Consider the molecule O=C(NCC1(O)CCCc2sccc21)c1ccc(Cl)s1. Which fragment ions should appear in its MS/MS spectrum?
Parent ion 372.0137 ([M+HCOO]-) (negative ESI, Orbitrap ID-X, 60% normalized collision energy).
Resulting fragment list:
dominant [30-100%] | 41.9981 [CNO-],80.9799 [C4HS-],116.9566 [C4H2ClS-]
intermediate [5-30%] | 44.9977,138.0013 [C6H4NOS-]
minor [0-5%] | 151.0217 [C8H7OS-],290.0307 [C14H12NO2S2-]
